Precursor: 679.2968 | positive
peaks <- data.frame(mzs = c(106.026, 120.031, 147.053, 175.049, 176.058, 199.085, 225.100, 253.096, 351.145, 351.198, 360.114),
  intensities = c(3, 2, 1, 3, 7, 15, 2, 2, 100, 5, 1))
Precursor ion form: [2M+Na]+
Anyone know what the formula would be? C17H20N4O3
Connectivity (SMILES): C1CN(C(C)=O)c2ccc(NC(C)C(=O)Nc3cc(C)on3)cc21
Which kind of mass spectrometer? Bruker timsTOF Pro 2
Energy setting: 60 eV
Collision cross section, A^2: 240.0
